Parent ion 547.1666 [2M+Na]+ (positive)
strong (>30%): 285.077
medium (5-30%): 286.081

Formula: C12H14N4OS
Instrument: Bruker timsTOF Pro 2
Collision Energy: 40 eV
Ccs: 225.3
